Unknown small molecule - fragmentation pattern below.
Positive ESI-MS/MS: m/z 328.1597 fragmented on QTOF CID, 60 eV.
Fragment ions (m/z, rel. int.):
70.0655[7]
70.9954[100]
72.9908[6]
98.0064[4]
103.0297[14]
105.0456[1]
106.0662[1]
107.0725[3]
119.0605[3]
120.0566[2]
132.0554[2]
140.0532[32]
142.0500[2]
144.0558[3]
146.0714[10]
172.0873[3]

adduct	[M+H]+
neutral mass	327.1518
precursor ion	C17H22N5S+
formula	C17H21N5S
smiles	CC(C)c1nc(CN2CCN(c3cc(C#N)ccn3)CC2)cs1
name	2-(4-{[2-(propan-2-yl)-1,3-thiazol-4-yl]methyl}piperazin-1-yl)pyridine-4-carbonitrile
